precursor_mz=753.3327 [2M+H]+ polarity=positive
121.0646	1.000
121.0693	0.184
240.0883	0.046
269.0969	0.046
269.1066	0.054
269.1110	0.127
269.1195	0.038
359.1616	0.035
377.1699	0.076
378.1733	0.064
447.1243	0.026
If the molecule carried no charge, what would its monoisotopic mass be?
376.1634
What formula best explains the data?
C19H24N2O6
Which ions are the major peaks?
377.1699 C19H25N2O6+, 240.0883 C11H14NO5+, 121.0646 C8H9O+
Can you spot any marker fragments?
121.0646 = methoxybenzyl
Total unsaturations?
9
Proposed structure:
COc1ccc(CN2CC(C(=O)N3CCOC(CC(=O)O)C3)CC2=O)cc1
Which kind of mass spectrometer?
Bruker timsTOF Pro 2
Energy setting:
40 eV
CCS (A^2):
266.9
